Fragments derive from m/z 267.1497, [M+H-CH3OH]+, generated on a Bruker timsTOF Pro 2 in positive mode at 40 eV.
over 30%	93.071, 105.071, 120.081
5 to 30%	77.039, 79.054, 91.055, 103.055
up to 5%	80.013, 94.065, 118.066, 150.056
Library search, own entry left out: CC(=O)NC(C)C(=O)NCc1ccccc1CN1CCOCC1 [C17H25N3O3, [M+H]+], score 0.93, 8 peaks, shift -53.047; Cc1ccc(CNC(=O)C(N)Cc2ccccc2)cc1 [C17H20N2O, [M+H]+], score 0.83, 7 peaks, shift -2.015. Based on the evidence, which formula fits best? C18H22N2O2. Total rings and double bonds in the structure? 9. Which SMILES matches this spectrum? COCc1ccccc1CNC(=O)NCc1cccc(C)c1.
